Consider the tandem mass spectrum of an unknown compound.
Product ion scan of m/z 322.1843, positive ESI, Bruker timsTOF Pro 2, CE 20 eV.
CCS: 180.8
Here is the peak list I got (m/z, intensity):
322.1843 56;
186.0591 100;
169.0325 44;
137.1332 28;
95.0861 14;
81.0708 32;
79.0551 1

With [M+H]+ as the ion type, we get M = 322.1843 - 1.0073 = 321.1770.
Elemental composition C18H27NO2S (+2.4 ppm, RDBE 6), picked from 19 formulas within 10 ppm.
Subformula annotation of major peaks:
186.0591 C8H12NO2S+, loss of C10H16
169.0325 C8H9O2S+, loss of C10H19N
137.1332 C10H17+, loss of C8H11NO2S
95.0861 C7H11+, loss of C11H17NO2S
81.0708 C6H9+, loss of C12H19NO2S
Fragmentation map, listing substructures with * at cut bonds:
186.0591 *NCc1cccc(S(C)(=O)=O)c1
169.0325 *Cc1cccc(S(C)(=O)=O)c1
137.1332 *C1CCCC12CCCCC2
95.0861 *CC1(*)CCCCC1
Spectrum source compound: CS(=O)(=O)c1cccc(CNC2CCCC23CCCCC3)c1, C18H27NO2S.
